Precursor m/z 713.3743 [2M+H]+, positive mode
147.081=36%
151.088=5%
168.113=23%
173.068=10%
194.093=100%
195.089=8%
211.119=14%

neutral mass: 356.1848
formula: C19H24N4O3
fragments: 211.119 C9H15N4O2+; 195.089 C8H11N4O2+; 194.093 C9H12N3O2+; 168.113 C8H14N3O+; 147.081 C10H11O+
name: N-(4-methoxy-2,3-dihydro-1H-inden-1-yl)-4-(3-methyl-1,2,4-oxadiazol-5-yl)piperidine-1-carboxamide
smiles: COc1cccc2c1CCC2NC(=O)N1CCC(c2nc(C)no2)CC1
instrument: Bruker timsTOF Pro 2
collision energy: 60 eV
